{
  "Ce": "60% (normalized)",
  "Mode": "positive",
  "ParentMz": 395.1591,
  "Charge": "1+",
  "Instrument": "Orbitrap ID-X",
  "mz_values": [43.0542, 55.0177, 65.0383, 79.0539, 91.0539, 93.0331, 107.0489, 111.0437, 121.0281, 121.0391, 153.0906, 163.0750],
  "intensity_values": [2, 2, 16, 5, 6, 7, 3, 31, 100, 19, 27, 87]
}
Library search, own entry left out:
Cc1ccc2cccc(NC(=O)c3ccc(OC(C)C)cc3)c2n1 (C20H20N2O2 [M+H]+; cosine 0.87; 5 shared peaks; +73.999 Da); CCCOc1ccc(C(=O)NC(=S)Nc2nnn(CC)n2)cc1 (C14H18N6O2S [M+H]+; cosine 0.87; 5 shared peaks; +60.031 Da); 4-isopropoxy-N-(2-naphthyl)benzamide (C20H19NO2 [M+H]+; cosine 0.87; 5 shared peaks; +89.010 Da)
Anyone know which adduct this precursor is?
[M+H]+
What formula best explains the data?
C22H22N2O5
Peak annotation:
163.0750 C10H11O2+; 121.0281 C7H5O2+; 93.0331 C6H5O+; 91.0539 C7H7+; 79.0539 C6H7+; 65.0383 C5H5+
Please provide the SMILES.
CCCOc1cccc(C(=O)Nc2cc(NC(=O)c3ccco3)ccc2OC)c1
